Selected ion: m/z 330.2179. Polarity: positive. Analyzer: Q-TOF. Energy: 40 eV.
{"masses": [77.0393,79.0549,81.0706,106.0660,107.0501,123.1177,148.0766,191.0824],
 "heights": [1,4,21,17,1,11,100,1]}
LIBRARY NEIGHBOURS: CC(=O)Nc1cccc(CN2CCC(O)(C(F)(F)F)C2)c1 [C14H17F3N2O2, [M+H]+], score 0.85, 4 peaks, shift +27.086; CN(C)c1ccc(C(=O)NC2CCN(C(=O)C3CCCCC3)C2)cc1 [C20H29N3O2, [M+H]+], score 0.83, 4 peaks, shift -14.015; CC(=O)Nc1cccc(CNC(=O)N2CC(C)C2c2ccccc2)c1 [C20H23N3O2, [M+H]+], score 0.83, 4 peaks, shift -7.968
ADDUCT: [M+H]+
NEUTRAL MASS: 329.2103
CANDIDATE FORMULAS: C19H27N3O2 (+0.9 ppm), C17H26F3N3 (+8.3 ppm), C15H23N9 (+9.1 ppm); 19 CHNOPSFCl formulas within 10 ppm
FORMULA: C19H27N3O2
PRECURSOR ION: C19H28N3O2+
SMILES: CC(=O)Nc1cccc(CNC(=O)NC(C)C2CC3CCC2C3)c1
